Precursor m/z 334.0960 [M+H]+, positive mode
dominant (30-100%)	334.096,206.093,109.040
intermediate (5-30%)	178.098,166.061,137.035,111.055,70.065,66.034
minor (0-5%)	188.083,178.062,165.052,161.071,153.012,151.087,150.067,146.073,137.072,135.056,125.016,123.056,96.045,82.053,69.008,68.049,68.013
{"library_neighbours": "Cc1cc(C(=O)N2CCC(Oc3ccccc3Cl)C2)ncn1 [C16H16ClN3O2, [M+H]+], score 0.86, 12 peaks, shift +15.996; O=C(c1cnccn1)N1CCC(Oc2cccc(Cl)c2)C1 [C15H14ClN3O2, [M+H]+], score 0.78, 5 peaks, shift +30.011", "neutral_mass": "333.0880", "candidate_formulas": "C16H16ClN3O3 (+2.1 ppm), C9H13ClFN9O2 (+6.7 ppm), C10H21Cl2N3O5 (+8.7 ppm); 76 CHNOPSFCl formulas within 10 ppm", "formula": "C16H16ClN3O3", "fragments": "206.093 C10H12N3O2+, 178.098 C9H12N3O+, 137.035 C6H5N2O2+, 109.040 C5H5N2O+, 70.065 C4H8N+", "diagnostic_ions": "125.016 = chlorobenzyl, 70.065 = pyrrolinium (proline/pyrrolidine immonium)", "smiles": "Cc1cc(C(=O)N2CCC(Oc3cccc(Cl)c3)C2)nc(O)n1", "name": "4-[3-(3-chlorophenoxy)pyrrolidine-1-carbonyl]-6-methylpyrimidin-2-ol", "instrument": "Bruker timsTOF Pro 2", "collision_energy": "20/40/60 eV combined", "ccs": "175.1"}
